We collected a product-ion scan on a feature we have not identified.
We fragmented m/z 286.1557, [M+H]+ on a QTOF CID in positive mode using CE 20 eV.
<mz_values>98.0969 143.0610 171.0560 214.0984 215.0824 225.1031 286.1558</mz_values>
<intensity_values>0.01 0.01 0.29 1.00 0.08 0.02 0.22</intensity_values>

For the [M+H]+ case the neutral comes to 286.1557 - 1.0073 = 285.1484 Da.
Of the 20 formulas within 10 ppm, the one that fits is C16H19N3O2 (+2.4 ppm, RDBE 9).
Peak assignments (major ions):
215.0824 C12H11N2O2+, loss of C4H9N
214.0984 C12H12N3O+, loss of C4H8O
171.0560 C10H7N2O+, loss of C6H13NO
These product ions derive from CC1(C)COCCN1C(=O)c1cccc(-n2cccn2)c1, molecular formula C16H19N3O2.
